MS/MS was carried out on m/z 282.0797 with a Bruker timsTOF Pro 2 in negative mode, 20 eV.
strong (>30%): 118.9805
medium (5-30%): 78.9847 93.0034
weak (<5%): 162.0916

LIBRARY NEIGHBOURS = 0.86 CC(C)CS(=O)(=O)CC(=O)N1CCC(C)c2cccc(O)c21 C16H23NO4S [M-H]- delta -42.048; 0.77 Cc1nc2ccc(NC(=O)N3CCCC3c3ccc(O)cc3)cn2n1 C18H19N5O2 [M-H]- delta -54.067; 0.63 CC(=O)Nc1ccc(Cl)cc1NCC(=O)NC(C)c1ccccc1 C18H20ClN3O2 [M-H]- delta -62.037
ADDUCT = [M-H]-
NEUTRAL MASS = 283.0878
FORMULA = C13H17NO4S
RDBE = 6
SMILES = CC1CCN(C(=O)CS(C)(=O)=O)c2c(O)cccc21
